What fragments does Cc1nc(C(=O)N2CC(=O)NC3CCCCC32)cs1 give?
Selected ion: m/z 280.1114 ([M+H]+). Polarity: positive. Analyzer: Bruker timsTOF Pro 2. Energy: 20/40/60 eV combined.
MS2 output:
```
Masse 79.0548, Int. 2 [C6H7+]
Masse 81.0704, Int. 5 [C6H9+]
Masse 84.9746, Int. 5
Masse 98.0063, Int. 15 [C4H4NS+]
Masse 98.0968, Int. 3 [C6H12N+]
Masse 110.0968, Int. 7 [C7H12N+]
Masse 126.0013, Int. 100 [C5H4NOS+]
Masse 156.1022, Int. 2
Masse 223.0905, Int. 4 [C11H15N2OS+]
Masse 234.1053, Int. 2 [C12H16N3S+]
Masse 252.1170, Int. 24 [C12H18N3OS+]
Masse 280.1121, Int. 60 [C13H18N3O2S+]
```
